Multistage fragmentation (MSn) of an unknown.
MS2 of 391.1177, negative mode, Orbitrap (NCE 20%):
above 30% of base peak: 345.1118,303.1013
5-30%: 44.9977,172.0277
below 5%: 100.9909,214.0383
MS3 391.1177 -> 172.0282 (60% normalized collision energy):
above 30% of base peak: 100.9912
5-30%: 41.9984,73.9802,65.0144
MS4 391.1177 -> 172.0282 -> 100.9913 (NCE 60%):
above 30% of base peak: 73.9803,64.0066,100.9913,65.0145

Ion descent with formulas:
C18H20ClN4O4- -(C12H13NO3)-> C6H7ClN3O- -(C3H5NO)-> C3H2ClN2-
Adduct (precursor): [M+HCOO]-. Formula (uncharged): C17H19ClN4O2. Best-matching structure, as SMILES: CC(=O)N1CCC(NC(=O)CCn2cc(Cl)cn2)c2ccccc21.
